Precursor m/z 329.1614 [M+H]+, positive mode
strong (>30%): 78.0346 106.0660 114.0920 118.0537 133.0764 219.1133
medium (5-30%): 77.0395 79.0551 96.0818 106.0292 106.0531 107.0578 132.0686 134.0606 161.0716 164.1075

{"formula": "C17H20N4O3", "fragments": "219.1133 C12H15N2O2+, 133.0764 C8H9N2+, 118.0537 C7H6N2+, 114.0920 C6H12NO+, 78.0346 C5H4N+", "groups": "amide; pyridine; morpholine", "smiles": "CC1CN(c2ccc(C(=O)Nc3ncccc3O)cn2)CC(C)O1", "instrument": "Bruker timsTOF Pro 2", "collision_energy": "60 eV", "ccs": "186.1"}
